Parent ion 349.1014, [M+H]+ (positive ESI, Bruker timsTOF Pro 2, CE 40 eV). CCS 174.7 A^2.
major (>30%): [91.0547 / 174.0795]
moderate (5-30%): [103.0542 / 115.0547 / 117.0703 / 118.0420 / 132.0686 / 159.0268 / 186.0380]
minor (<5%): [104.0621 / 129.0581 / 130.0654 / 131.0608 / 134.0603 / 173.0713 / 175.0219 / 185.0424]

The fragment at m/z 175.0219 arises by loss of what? C10H10N2O. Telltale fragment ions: 91.0547 = benzyl/tropylium. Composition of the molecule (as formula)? C20H16N2O2S. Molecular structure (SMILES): O=S(Cc1nnc(Cc2ccccc2)o1)c1ccc2ccccc2c1.
